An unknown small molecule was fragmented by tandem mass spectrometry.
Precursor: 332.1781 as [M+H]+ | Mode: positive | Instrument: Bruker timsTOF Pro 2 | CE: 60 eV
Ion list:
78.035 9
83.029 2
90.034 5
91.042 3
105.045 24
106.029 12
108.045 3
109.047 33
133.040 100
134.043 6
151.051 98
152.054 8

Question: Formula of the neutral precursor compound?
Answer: C18H22FN3O2
Question: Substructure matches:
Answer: urea; benzene ring; pyridine; aryl fluoride
Question: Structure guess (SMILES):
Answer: CCCOc1ccc(CNC(=O)N(C)Cc2ccc(F)cc2)cn1
